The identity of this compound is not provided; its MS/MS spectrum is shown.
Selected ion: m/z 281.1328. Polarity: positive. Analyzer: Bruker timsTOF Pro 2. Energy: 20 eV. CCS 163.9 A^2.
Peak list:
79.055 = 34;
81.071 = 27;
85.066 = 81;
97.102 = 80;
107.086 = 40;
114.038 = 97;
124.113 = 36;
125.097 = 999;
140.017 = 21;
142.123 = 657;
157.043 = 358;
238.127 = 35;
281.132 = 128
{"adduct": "[M+H]+", "formula": "C14H20N2O2S", "groups": "urea; thiophene", "smiles": "Cc1cscc1NC(=O)NC1(C2CCCCO2)CC1"}
